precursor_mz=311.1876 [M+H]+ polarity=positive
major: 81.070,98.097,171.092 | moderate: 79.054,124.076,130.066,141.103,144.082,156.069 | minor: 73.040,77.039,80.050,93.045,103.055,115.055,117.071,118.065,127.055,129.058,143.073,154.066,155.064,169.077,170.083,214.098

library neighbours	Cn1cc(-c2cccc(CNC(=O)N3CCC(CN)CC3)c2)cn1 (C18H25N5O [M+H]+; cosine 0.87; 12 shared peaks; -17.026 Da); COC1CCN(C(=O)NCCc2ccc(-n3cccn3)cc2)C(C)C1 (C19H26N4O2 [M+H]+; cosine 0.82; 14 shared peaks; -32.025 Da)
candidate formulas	C15H23FN4O2 (-0.6 ppm), C16H27N2O2P (-2.2 ppm), C18H22N4O (+3.1 ppm), C15H28F2O2S (+8.1 ppm), C16H32Cl2O (-8.7 ppm); 22 CHNOPSFCl formulas within 10 ppm
formula	C18H22N4O
fragments	171.092 C11H11N2+; 156.069 C10H8N2+; 141.103 C7H13N2O+; 130.066 C9H8N+; 124.076 C7H10NO+; 98.097 C6H12N+; 81.070 C6H9+; 79.054 C6H7+
smiles	n1cccn1-c1cccc(C(C)NC(=O)N2CC3CCC2C3)c1
instrument	Bruker timsTOF Pro 2
collision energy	40 eV
ccs	175.3
